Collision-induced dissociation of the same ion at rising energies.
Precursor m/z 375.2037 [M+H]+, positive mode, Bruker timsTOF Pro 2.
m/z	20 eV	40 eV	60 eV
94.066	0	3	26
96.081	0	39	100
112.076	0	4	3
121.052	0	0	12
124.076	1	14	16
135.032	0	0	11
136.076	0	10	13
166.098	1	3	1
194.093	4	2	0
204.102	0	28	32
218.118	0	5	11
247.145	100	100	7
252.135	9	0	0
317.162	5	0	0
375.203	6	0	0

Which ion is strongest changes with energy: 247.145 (C14H19N2O2+) at the low end, 96.081 (C6H10N+) at the high end.
{"fragments": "247.145 C14H19N2O2+, 218.118 C13H16NO2+, 204.102 C12H14NO2+, 136.076 C8H10NO+, 124.076 C7H10NO+, 96.081 C6H10N+, 94.066 C6H8N+", "formula": "C19H26N4O4", "smiles": "COc1ccccc1NC(=O)C1CCN(Cc2nc(C(C)OC)no2)CC1", "name": "1-{[3-(1-methoxyethyl)-1,2,4-oxadiazol-5-yl]methyl}-N-(2-methoxyphenyl)piperidine-4-carboxamide"}
